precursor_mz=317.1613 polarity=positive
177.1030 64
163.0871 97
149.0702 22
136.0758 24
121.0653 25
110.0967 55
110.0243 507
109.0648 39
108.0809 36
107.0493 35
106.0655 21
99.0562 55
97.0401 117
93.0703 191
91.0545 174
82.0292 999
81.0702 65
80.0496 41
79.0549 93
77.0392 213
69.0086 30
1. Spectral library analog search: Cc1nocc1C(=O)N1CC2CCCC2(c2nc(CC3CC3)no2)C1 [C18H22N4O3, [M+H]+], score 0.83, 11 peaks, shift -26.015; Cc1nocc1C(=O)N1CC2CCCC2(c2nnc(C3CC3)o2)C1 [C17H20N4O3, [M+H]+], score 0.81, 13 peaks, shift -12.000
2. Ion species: [M+H]+
3. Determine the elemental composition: C16H20N4O3
4. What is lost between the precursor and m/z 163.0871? C7H10N2O2
5. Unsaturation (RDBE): 9
6. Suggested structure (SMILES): CCc1nnc(C23CCCC2CN(C(=O)c2ocnc2C)C3)o1
7. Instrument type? Bruker timsTOF Pro 2
8. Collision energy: 60 eV
9. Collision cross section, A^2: 171.4
